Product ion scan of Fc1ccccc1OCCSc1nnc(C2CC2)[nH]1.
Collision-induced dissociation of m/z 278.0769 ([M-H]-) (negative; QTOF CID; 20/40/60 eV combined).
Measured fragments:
Tall [> 30 %]: 111.026 [C6H4FO-] | Medium [5–30 %]: 91.019 [C6H3O-] | Short [≤ 5 %]: 166.044 [C7H8N3S-]
Ion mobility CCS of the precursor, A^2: 164.1
